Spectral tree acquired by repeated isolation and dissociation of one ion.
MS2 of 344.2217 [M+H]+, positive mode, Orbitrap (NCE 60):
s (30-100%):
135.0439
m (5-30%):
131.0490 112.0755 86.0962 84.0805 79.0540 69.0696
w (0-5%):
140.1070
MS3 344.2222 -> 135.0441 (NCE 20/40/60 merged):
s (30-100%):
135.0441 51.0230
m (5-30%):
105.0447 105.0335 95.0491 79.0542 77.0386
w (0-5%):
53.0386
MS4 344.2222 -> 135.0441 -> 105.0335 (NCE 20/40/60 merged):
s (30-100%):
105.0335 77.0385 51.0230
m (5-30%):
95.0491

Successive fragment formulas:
C21H30NO3+ -(C13H23NO)-> C8H7O2+ -(CH2O)-> C7H5O+
Determine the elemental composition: C21H29NO3. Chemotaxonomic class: Organoheterocyclic compounds > Benzodioxoles. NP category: Alkaloids / Lysine alkaloids. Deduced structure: O=C(CCCCCCC=Cc1ccc2c(c1)OCO2)N1CCCCC1. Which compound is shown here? Piperoleine B.
